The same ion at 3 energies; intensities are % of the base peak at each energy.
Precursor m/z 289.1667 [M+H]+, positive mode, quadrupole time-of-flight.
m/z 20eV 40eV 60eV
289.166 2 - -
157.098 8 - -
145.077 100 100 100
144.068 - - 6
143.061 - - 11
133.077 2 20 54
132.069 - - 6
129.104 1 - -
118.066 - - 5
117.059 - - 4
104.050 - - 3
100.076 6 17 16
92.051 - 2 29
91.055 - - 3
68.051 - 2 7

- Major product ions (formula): 145.077 C9H9N2+; 143.061 C9H7N2+; 133.077 C8H9N2+; 100.076 C5H10NO+; 92.051 C6H6N+
- Top-ranked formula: C15H20N4O2
- Suggested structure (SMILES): c1nc2c(C)cccn2c1CN1CC(OC)CC1C(N)=O
